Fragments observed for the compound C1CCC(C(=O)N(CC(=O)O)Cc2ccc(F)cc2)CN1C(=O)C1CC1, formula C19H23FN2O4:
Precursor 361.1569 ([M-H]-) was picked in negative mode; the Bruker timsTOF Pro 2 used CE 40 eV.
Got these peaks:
84.0451 354 C4H6NO-
86.0614 230 C4H8NO-
109.0459 986 C7H6F-
133.0461 553
134.0412 289 C8H5FN-
136.0562 476 C8H7FN-
152.1074 308 C9H14NO-
163.0933 234
164.0519 797 C9H7FNO-
182.0623 999 C9H9FNO2-
220.1149 322 C13H15FNO-
260.1467 367
CCS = 187.5
